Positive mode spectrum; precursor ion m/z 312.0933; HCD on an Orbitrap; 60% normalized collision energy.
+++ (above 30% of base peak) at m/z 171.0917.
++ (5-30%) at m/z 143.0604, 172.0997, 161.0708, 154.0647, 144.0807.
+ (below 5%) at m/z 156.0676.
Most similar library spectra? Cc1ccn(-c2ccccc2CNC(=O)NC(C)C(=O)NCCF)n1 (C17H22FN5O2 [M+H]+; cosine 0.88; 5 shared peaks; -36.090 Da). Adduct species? [M]+. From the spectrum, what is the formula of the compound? C17H16N2O2S. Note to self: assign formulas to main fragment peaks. 172.0997 C11H12N2+; 171.0917 C11H11N2+; 156.0676 C10H8N2+; 154.0647 C11H8N+; 143.0604 C9H7N2+. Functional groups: aniline nitrogen, benzene ring, indole. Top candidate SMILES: Nc1cccc2c1c1c(n2S(=O)(=O)c2ccccc2)CCC1. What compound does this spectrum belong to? 4-(phenylsulfonyl)-1,2,3,4-tetrahydrocyclopenta[b]indol-8-amine.
